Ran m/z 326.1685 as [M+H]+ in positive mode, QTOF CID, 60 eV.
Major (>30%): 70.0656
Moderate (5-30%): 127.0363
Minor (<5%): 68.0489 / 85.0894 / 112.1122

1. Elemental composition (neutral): C16H21F2N3O2
2. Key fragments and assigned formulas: 127.0363 C7H5F2+; 70.0656 C4H8N+
3. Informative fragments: 70.0656 = pyrrolinium (proline/pyrrolidine immonium)
4. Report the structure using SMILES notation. CNC(=O)C1CCCN1C(=O)NCC(C)c1ccc(F)c(F)c1
